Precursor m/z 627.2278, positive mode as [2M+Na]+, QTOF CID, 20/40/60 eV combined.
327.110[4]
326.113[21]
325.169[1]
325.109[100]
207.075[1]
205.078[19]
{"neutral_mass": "302.1201", "formula": "C15H18N4OS", "fragments": "325.109 C15H18N4NaOS+, 205.078 C9H14N2NaS+", "groups": "urea, pyridine, thiazole", "smiles": "O=C(NCCc1nc2c(s1)CCCC2)Nc1cccnc1"}
